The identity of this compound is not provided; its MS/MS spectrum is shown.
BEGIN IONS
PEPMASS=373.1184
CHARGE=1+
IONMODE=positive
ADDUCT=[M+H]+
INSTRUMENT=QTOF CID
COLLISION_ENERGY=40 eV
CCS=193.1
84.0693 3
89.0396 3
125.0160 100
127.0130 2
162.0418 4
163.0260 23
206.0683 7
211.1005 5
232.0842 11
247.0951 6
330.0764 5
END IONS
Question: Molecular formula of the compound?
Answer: C17H17ClN6O2
Question: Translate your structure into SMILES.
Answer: O=C(c1n[nH]c2c(=O)[nH]cnc12)N1CCN(Cc2cccc(Cl)c2)CC1
